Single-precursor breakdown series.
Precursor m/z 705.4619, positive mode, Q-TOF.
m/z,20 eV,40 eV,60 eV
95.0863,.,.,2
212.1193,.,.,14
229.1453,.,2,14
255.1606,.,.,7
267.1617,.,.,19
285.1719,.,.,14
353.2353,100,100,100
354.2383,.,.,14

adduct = [2M+H]+
fragments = 353.2353 C21H29N4O+; 285.1719 C16H21N4O+; 267.1617 C16H19N4+; 229.1453 C13H17N4+; 212.1193 C13H14N3+
formula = C21H28N4O
smiles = c1ccc(Cc2nnc3n2CC(NC2CCOC4(CCC4)C2)CC3)cc1
